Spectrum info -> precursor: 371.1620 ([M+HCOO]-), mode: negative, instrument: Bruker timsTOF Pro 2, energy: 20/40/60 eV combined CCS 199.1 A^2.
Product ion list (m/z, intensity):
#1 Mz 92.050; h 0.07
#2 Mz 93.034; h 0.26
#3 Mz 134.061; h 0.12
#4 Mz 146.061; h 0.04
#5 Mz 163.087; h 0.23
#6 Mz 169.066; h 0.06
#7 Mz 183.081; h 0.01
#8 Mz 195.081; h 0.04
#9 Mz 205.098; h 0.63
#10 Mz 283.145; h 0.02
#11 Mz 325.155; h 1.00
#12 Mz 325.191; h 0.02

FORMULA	C19H22N2O3
SMILES	CC(=O)NCCC(=O)NC(C)c1ccccc1Oc1ccccc1
NAME	3-acetamido-N-[1-(2-phenoxyphenyl)ethyl]propanamide
